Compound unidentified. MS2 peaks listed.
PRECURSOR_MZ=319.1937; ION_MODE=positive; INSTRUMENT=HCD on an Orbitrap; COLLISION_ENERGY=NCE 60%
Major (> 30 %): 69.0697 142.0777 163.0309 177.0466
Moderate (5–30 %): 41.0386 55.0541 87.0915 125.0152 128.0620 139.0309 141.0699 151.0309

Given [M+H]+, one obtains M = 319.1937 - 1.0073 = 318.1864 Da.
10 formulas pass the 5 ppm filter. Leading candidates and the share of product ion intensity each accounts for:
C19H27ClN2 +0.5 ppm, 100%
C14H24F2N4O2 -1.0 ppm, 69%
C15H28FN2O2P -2.6 ppm, 38%
C17H23FN4O +2.6 ppm, 51%
C17H26N4S -4.4 ppm, 51%
Highest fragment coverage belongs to C19H27ClN2, which deviates by +0.5 ppm and has RDBE 7.
Observed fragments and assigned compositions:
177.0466 C11H10Cl+, loss of C8H18N2
163.0309 C10H8Cl+, loss of C9H20N2
142.0777 C11H10+, loss of C8H18ClN2
128.0620 C10H8+, loss of C9H20ClN2
69.0697 C5H9+, loss of C14H19ClN2; prenyl cation
Our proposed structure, CC1(C)CCC(CN2CCNCC2)=C(c2ccc(Cl)cc2)C1, matches the formula C19H27ClN2.
